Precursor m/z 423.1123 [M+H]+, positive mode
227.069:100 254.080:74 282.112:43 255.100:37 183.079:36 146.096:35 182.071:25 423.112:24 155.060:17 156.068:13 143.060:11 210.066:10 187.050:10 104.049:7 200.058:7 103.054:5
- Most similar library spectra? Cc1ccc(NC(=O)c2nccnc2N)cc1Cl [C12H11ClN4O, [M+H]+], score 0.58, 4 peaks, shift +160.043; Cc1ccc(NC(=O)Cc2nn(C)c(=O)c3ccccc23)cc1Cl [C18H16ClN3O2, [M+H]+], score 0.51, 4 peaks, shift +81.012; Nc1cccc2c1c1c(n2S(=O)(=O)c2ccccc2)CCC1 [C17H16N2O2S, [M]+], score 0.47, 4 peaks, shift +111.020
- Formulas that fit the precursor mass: C20H26Cl2F2OS (+0.2 ppm), C21H18N4O4S (+0.3 ppm), C14H18N10O2S2 (-1.3 ppm), C18H19FN4O5S (-2.4 ppm), C14H21F3O11 (+3.4 ppm); 120 CHNOPSFCl formulas within 5 ppm
- Formula: C21H18N4O4S
- What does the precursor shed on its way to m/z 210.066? C9H11NO3S
- Degrees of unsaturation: 15
- Which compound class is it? Bipyridines and oligopyridines
- Substructures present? ester, sulfonamide, benzene ring, pyridine, imidazole
- Proposed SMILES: CCOC(=O)c1cnc2ccc(-c3cncc(NS(=O)(=O)c4ccccc4)c3)cn12
- Instrument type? Orbitrap ID-X, MSn scans merged into one pseudo-MS2
- CE: stepped or merged NCE 20/40/45/60
